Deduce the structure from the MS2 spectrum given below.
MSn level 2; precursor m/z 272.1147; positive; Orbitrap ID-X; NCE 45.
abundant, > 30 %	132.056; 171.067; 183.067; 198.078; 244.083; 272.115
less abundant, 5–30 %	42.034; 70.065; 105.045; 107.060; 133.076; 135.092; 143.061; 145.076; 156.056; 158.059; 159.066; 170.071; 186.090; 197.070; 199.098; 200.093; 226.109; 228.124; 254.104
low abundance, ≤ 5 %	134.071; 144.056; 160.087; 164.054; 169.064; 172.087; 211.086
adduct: [M+H]+
formula: C13H13N5O2
groups: carboxylic acid; pyrazole; pyrimidine
smiles: CCn1ncc(-c2ccnc3cc(C(=O)O)nn23)c1C
